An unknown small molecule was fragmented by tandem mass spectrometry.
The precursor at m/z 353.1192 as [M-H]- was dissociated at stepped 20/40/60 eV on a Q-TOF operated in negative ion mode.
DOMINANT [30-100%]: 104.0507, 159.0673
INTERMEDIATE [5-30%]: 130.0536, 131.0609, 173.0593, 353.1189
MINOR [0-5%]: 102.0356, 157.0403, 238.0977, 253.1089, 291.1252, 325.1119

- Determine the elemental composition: C17H18N6OS
- Annotated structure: Cc1cnc(C(NC(=O)Cc2ccc(-n3cnnn3)cc2)C2CC2)s1
- What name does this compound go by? N-[cyclopropyl(5-methyl-1,3-thiazol-2-yl)methyl]-2-[4-(1H-1,2,3,4-tetrazol-1-yl)phenyl]acetamide
